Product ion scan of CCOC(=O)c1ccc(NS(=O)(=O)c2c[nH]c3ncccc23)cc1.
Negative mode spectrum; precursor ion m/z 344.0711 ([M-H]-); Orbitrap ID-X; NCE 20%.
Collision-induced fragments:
strong [over 30%]: 344.0700
medium [5 to 30%]: 117.0452
weak [up to 5%]: 280.1081
